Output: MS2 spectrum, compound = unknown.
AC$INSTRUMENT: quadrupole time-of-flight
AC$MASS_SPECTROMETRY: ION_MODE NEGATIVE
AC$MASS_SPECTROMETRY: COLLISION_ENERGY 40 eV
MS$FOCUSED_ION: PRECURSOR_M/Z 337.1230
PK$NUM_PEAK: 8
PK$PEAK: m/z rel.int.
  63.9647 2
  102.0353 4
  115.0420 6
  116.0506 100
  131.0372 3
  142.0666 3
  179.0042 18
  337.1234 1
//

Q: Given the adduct [M-H]-, what is the neutral mass? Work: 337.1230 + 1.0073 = 338.1303 Da.
Formula: C16H22N2O4S, +0.7 ppm, RDBE 7 (one of 67 candidates at 10 ppm).
Explaining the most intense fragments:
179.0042 C8H5NO2S-, loss of C8H16NO2
116.0506 C8H6N-, loss of C8H15NO4S
102.0353 C7H4N-, loss of C9H17NO4S
Taken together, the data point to COCC1CN(S(=O)(=O)Cc2cccc(C#N)c2)CC(C)(C)O1 (C16H22N2O4S).
